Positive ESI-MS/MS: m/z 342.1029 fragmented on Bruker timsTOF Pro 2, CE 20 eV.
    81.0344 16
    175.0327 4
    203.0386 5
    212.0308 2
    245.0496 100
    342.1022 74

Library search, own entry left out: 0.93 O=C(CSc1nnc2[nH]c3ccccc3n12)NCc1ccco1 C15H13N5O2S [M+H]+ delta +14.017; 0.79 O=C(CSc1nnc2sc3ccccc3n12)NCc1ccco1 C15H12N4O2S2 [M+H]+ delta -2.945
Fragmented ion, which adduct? [M+H]+
Exact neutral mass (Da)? 341.0946
Which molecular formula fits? C16H15N5O2S
Assign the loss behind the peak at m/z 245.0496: C5H7NO
Resolved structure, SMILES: n1(C)c2ccccc2n2c(SCC(=O)NCc3ccco3)nnc12
